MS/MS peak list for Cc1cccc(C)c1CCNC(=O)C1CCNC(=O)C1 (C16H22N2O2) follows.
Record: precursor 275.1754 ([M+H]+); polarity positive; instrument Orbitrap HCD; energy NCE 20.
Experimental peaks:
MEDIUM: 150.1277	258.1491
STRONG: 126.0549	133.1012	275.1758
